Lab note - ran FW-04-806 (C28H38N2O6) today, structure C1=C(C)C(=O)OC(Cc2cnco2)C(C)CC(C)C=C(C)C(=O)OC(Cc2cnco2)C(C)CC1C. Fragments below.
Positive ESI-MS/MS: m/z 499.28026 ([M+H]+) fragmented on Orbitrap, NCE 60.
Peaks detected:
S (over 30%)	67.05400, 82.02851 [C4H4NO+], 93.06973, 95.04900, 95.08537, 107.08538, 121.10113, 159.11701
